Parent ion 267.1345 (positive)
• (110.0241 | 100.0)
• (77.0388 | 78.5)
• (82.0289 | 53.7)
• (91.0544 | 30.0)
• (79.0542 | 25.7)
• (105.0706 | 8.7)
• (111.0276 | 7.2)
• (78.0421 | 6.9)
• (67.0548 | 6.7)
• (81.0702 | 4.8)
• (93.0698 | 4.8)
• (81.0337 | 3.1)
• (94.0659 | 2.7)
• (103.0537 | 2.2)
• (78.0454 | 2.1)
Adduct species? [M+H]+. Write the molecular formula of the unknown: C13H18N2O4. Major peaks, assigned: 110.0241 C5H4NO2+, 91.0544 C7H7+, 82.0289 C4H4NO+, 79.0542 C6H7+, 77.0388 C6H5+. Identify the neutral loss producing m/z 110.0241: C8H15NO2. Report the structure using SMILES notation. Cc1nc(C(=O)NC2CC(O)C23CCOCC3)co1. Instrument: Bruker timsTOF Pro 2. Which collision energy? 60 eV. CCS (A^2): 157.2.
